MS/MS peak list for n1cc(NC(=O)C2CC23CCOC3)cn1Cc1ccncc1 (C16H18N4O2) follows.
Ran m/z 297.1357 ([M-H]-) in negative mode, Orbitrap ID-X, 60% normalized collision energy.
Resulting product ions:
81.0326 999 C3H3N3-
92.0497 59 C6H6N-
108.0197 859 C4H2N3O-
118.0406 49 C6H4N3-
146.0717 74 C8H8N3-
